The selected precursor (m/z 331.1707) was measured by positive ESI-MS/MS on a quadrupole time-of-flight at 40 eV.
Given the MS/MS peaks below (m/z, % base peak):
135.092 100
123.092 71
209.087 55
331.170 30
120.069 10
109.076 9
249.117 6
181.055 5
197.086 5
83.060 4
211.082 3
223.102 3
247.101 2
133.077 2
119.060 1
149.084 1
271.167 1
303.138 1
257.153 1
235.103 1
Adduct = [M+H]+
Formula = C16H22N6S
Smiles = Cn1ccnc1C1CCN(c2cc(N3CCSCC3)ncn2)C1
